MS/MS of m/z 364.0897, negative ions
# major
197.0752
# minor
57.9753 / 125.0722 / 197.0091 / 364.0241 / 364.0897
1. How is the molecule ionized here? [M-H]-
2. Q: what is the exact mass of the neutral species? 365.0965
3. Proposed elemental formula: C17H20ClN3O2S
4. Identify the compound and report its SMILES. Cc1ccc(NC(=O)Cc2csc(NC(=O)C(C)(C)C)n2)cc1Cl
5. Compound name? N-(4-{[(3-chloro-4-methylphenyl)carbamoyl]methyl}-1,3-thiazol-2-yl)-2,2-dimethylpropanamide
6. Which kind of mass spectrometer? Orbitrap ID-X
7. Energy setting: 30% (normalized)
